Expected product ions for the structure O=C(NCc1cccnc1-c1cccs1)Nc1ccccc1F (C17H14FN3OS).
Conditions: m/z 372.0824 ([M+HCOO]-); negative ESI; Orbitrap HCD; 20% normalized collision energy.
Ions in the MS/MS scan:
strong: 110.040, 215.027, 326.076
medium: 44.998
